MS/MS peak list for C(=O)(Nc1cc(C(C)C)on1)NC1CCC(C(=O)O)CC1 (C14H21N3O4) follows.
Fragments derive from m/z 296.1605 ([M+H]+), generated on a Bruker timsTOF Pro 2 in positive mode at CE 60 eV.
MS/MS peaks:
WEAK (below 5%): 109.067 [C7H9O+] / 153.059 / 200.080
MEDIUM (5-30%): 67.042 [C4H5N+] / 68.014 [C3H2NO+] / 69.009 [C2HN2O+] / 69.992 / 72.081 [C4H10N+] / 77.040 [C6H5+] / 82.065 [C5H8N+] / 83.086 [C6H11+] / 85.040 [C3H5N2O+] / 99.092 [C5H11N2+] / 100.075 [C5H10NO+] / 108.081 [C7H10N+] / 126.092 [C7H12NO+] / 127.088 [C6H11N2O+] / 153.066 [C7H9N2O2+]
STRONG (above 30% of base peak): 79.054 [C6H7+] / 81.070 [C6H9+]
